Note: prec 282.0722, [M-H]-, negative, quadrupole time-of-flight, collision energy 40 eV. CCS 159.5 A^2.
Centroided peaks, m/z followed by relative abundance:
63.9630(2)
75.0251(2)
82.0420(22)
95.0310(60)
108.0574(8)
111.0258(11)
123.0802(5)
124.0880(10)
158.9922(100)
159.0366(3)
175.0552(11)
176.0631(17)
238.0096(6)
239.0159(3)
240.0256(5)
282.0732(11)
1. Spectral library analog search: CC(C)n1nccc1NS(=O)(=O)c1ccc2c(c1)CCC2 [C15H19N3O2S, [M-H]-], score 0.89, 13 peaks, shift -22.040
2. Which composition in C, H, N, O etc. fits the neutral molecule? C12H14FN3O2S
3. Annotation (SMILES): C(C)(C)n1nccc1NS(=O)(=O)c1cccc(F)c1
